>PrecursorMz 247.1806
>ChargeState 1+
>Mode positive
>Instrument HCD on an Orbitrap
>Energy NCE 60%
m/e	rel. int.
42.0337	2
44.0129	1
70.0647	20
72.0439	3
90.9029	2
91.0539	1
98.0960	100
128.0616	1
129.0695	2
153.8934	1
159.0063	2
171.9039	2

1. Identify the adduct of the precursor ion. [M+H]+
2. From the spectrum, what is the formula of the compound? C15H22N2O
3. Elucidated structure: Cc1cccc(C)c1NC(=O)C1CCCCN1C
4. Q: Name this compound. mepivacaine
